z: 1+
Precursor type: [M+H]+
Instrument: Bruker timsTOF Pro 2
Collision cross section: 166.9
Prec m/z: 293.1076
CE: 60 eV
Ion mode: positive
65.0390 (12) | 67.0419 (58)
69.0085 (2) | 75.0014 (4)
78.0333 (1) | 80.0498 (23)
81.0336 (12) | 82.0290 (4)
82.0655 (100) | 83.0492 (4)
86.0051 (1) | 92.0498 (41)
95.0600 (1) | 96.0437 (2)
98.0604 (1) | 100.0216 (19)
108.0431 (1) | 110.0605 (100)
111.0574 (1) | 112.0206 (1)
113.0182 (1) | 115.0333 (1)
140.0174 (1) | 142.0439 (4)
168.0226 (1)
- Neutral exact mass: 292.0994
- Which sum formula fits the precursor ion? C13H17N4O2S+
- Major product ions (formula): 110.0605 C6H8NO+; 92.0498 C6H6N+; 82.0655 C5H8N+; 80.0498 C5H6N+; 67.0419 C4H5N+
- Peak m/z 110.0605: C6H8NO+
- m/z 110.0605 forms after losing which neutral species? C7H9N3OS
- Which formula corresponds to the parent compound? C13H16N4O2S
- What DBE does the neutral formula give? 8
- Structural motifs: amide; piperidine; pyrrolidine
- Proposed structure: C1N(C(C)=O)CC2CC12C(=O)Nc1nc(C2CC2)ns1
